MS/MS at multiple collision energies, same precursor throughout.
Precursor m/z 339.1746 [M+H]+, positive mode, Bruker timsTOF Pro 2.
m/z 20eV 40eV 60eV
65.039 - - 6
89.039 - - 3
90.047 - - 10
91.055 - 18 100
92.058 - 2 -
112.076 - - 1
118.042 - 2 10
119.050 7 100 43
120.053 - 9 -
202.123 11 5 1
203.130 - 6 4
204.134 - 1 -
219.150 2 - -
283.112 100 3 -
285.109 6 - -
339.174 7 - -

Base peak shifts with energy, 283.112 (C13H19N2O3S+) first, then 91.055 (C7H7+) at the top of the ramp.
{"fragments": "283.112 C13H19N2O3S+; 202.123 C13H16NO+; 119.050 C8H7O+; 91.055 C7H7+; 90.047 C7H6+", "formula": "C17H26N2O3S", "smiles": "CC(C)(C)NS(=O)(=O)Cc1cccc(C(=O)N2CCCCC2)c1", "name": "N-tert-butyl-1-[3-(piperidine-1-carbonyl)phenyl]methanesulfonamide"}
